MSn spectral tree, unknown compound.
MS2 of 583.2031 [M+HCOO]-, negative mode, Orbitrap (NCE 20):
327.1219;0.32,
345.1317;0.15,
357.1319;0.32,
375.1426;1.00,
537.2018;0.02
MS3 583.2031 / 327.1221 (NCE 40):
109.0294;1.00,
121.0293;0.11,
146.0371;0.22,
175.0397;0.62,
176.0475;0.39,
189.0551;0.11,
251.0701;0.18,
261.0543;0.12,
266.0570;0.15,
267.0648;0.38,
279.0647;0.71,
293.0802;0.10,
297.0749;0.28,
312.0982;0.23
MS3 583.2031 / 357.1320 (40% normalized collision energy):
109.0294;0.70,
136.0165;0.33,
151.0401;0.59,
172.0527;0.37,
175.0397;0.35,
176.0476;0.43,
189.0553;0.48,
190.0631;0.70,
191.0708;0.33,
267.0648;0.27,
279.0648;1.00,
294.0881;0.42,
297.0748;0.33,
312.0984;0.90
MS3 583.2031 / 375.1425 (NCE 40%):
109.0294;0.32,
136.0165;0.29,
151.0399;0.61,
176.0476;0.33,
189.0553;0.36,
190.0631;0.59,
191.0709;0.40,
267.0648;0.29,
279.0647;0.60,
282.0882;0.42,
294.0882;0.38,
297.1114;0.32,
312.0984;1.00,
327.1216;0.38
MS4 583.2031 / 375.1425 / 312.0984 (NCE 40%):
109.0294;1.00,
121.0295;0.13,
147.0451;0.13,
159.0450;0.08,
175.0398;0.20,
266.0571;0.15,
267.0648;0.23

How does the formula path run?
C27H35O14-, minus C8H16O9 gives C19H19O5-
C27H35O14-, minus C7H14O8 gives C20H21O6-
C27H35O14-, minus C7H12O7 gives C20H23O7-, minus C2H7O2 gives C18H16O5-
{"formula": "C26H34O12", "class": "Lignans, neolignans and related compounds > Lignan glycosides", "np_class": "Shikimates and Phenylpropanoids / Lignans / Furanoid lignans", "smiles": "c1c(C(O)C2COC(c3ccc(OC4OC(CO)C(O)C(O)C4O)c(OC)c3)C2CO)ccc(O)c1OC", "name": "challenge-125", "reported_from": "Saussurea laniceps"}
